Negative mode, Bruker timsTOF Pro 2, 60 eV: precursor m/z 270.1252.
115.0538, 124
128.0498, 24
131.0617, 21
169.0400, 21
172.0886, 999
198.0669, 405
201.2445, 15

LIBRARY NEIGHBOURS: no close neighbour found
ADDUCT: [M-H]-
FORMULA: C15H17N3O2
FRAGMENTS: 198.0669 C11H8N3O-; 172.0886 C10H10N3-
GROUPS: amide, benzene ring, pyrazole
SMILES: C(=O)(Nc1cc(-c2ccccc2C)n[nH]1)C1CCCO1
